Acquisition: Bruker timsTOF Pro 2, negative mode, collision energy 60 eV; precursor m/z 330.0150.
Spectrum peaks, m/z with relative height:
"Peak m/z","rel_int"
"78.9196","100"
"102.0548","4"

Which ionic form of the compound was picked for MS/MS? [M-H]-
Write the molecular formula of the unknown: C13H15BrFNO3
Assigned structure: CC(CNC(=O)CCc1ccc(Br)cc1F)C(=O)O
